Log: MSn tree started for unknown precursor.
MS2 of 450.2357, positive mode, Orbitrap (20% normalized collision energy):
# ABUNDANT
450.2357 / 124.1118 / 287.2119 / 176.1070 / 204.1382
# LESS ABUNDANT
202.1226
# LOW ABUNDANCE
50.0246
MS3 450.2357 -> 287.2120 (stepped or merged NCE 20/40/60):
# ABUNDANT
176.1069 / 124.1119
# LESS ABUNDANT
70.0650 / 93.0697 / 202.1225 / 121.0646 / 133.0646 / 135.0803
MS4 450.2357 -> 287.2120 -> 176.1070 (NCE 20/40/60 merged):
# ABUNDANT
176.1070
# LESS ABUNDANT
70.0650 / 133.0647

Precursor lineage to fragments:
C24H31F3N3O2+ -(C6H4F3NO)-> C18H27N2O+ -(C7H13N)-> C11H14NO+
Question: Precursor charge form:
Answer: [M+H]+
Question: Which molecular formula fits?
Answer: C24H30F3N3O2
Question: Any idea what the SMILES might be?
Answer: FC(F)(F)c1ccc(OC2CCN(C3CCN(CCOc4ccccc4)CC3)CC2)nc1
